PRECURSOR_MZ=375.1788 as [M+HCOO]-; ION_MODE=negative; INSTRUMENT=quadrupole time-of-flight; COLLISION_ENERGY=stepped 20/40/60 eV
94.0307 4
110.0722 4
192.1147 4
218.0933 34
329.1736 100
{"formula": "C16H22N6O2", "smiles": "n1cc(NC(=O)NCc2cccnc2N2CCOCC2)cn1CC", "name": "3-(1-ethyl-1H-pyrazol-4-yl)-1-{[2-(morpholin-4-yl)pyridin-3-yl]methyl}urea"}
